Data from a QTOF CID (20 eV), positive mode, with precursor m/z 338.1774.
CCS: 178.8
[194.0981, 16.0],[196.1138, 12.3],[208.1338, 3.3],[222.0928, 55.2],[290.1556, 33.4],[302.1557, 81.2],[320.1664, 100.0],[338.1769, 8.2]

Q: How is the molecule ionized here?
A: [M+H]+
Q: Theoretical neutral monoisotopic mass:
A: 337.1689
Q: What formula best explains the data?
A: C18H24FNO4
Q: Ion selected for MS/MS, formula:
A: C18H25FNO4+
Q: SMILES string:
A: O=C(CC1(O)CCOCC1)N1CCCC1COc1ccc(F)cc1
